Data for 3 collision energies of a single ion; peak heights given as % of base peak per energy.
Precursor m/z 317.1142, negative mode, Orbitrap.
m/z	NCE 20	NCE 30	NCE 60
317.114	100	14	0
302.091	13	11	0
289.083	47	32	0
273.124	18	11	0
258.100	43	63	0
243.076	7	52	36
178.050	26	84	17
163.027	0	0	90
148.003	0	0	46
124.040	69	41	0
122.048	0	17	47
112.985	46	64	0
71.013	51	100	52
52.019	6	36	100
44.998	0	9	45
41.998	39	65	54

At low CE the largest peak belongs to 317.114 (C16H17N2O5-); by high CE, 52.019 (C3H2N-) is largest.
Question: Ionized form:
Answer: [M-H]-
Question: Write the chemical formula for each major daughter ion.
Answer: 302.091 C15H14N2O5-; 289.083 C14H13N2O5-; 273.124 C15H17N2O3-; 258.100 C14H14N2O3-; 243.076 C13H11N2O3-; 178.050 C9H8NO3-; 122.048 C6H6N2O-; 52.019 C3H2N-
Question: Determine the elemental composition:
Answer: C16H18N2O5
Question: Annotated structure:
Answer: O=C(Nc1onc2c1CCC2)c1cc(OC)c(OC)c(OC)c1
